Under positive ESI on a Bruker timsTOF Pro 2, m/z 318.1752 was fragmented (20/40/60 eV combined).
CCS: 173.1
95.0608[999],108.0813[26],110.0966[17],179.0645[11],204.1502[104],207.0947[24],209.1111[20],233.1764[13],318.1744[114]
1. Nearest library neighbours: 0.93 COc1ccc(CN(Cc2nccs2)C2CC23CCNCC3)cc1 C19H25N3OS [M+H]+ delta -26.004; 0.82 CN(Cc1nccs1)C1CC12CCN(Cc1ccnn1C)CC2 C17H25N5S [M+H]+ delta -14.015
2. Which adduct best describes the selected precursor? [M+H]+
3. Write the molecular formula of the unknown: C16H23N5S
4. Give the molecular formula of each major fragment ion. 204.1502 C12H18N3+; 95.0608 C5H7N2+
5. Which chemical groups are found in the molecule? secondary amine; tertiary amine; piperidine; pyrazole; thiazole
6. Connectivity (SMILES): Cn1cc(CN(Cc2nccs2)C2CC23CCNCC3)cn1
7. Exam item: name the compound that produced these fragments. N-[(1-methyl-1H-pyrazol-4-yl)methyl]-N-[(1,3-thiazol-2-yl)methyl]-6-azaspiro[2.5]octan-1-amine
